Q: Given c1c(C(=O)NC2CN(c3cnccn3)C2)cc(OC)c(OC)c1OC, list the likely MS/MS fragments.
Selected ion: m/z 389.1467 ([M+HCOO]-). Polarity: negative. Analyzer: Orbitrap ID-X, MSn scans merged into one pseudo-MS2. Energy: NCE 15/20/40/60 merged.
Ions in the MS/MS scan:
|#|m/z|height|
|-----|-----|-----|
|1|343.1409|999|
|2|236.0927|284|
|3|210.0770|233|
|4|44.9977|207|
|5|166.0629|206|
|6|94.0408|92|
|7|151.0394|77|
|8|41.9982|73|
|9|328.1176|60|
|10|313.1304|56|
|11|120.0566|55|
|12|224.0927|55|
|13|221.0692|41|
|14|206.0450|32|
|15|118.0409|31|
|16|191.0216|21|
